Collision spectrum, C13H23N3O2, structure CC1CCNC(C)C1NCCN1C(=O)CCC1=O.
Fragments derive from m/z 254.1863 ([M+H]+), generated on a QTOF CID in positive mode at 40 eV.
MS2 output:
INTENSE (> 30 %): [112.1126 [C7H14N+]]
MODERATE (5–30 %): [69.0712 [C5H9+] / 70.0659 [C4H8N+] / 83.0864 [C6H11+]]
FAINT (≤ 5 %): [82.0663 [C5H8N+] / 83.0733 [C5H9N+]]
